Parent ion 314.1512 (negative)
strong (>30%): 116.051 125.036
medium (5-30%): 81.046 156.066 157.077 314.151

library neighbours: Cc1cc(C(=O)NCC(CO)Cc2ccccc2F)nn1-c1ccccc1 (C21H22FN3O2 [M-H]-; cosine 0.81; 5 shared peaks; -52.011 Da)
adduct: [M-H]-
formula: C17H21N3O3
fragments: 157.077 C10H9N2-; 156.066 C7H10NO3-; 81.046 C4H5N2-
groups: amide; alcohol; benzene ring; pyrazole
smiles: Cc1cc(C(=O)NCC2(O)CCOCC2)nn1-c1ccccc1
instrument: Bruker timsTOF Pro 2
collision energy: stepped 20/40/60 eV
ccs: 179.3
